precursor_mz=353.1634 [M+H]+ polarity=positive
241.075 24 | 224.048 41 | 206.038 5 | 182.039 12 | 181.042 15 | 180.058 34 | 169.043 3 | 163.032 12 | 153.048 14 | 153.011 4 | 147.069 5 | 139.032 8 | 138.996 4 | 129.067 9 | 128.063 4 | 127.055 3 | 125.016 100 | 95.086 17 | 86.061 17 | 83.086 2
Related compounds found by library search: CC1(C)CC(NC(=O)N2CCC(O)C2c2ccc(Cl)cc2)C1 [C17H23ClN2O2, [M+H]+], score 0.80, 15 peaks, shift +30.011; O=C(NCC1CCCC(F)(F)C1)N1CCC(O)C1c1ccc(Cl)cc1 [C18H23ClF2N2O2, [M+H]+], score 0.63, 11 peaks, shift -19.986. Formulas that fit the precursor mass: C18H25ClN2O3 (+2.1 ppm), C8H23ClF2N8O3 (+3.3 ppm), C13H25ClF4N2O2 (+5.8 ppm), C16H24ClF3N2O (+9.1 ppm), C14H21ClN8O (+9.8 ppm); 60 CHNOPSFCl formulas within 10 ppm. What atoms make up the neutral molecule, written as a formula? C18H25ClN2O3. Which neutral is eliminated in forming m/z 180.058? C8H15NO3. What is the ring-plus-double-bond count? 7. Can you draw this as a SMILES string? CC1(C)CC(NC(=O)N2CCC(O)C2c2ccc(Cl)cc2)CCO1. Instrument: Bruker timsTOF Pro 2. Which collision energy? 40 eV. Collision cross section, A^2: 182.3.
